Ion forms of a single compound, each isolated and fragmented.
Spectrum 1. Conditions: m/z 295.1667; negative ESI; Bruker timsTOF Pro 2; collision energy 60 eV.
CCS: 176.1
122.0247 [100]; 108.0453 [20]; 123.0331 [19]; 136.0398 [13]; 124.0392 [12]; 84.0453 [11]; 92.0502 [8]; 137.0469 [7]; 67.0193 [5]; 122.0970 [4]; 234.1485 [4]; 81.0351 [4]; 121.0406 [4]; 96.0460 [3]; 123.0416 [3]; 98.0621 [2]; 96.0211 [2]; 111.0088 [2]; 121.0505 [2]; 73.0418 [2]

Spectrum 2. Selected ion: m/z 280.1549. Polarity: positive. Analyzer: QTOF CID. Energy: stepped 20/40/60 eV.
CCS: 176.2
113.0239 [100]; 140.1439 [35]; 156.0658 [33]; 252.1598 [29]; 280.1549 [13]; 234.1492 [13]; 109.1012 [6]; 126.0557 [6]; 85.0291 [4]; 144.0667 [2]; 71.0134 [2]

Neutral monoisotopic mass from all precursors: 296.1740 from 295.1667 as [M-H]-, 296.1742 from 280.1549 as [M+H-NH3]+.
What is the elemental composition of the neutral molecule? C15H24N2O4
Main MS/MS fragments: from the [M-H]- precursor, 136.0398 C7H6NO2-, 124.0392 C6H6NO2-, 123.0331 C6H5NO2-, 122.0247 C6H4NO2-, 108.0453 C6H6NO-
Deduced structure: NC(=O)CN(CCC1CCCCC1)C(=O)C1CC1C(=O)O
